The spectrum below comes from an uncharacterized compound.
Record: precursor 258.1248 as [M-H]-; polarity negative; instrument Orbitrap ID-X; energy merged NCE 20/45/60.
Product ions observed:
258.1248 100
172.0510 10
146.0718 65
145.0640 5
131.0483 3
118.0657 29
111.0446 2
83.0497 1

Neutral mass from [M-H]-: 258.1248 + 1.0073 = 259.1321 Da.
Candidates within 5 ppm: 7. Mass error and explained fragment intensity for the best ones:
C14H17N3O2 0.0 ppm, 100%
C6H19ClFN7O -1.1 ppm, 33%
C7H17N9S -2.6 ppm, 3%
C9H18ClN7 +3.3 ppm, 33%
C11H18FN3O3 -4.4 ppm, 28%
Looks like C14H17N3O2 is the answer: fragments fit, 0.0 ppm, RDBE 8.
Candidate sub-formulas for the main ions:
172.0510 C9H6N3O-, loss of C5H10O
146.0718 C8H8N3-, loss of C6H8O2
145.0640 C8H7N3-, loss of C6H9O2
131.0483 C7H5N3-, loss of C7H11O2
Proposed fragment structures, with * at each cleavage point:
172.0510 *C(=O)Nc1ccc2c(C)[nH]nc2c1
146.0718 *Nc1ccc2c(C)[nH]nc2c1
145.0640 *Nc1ccc2c(C)[nH]nc2c1
131.0483 *Nc1ccc2c(*)[nH]nc2c1
Output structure Cc1[nH]nc2cc(NC(=O)C3CCOCC3)ccc12, formula C14H17N3O2.
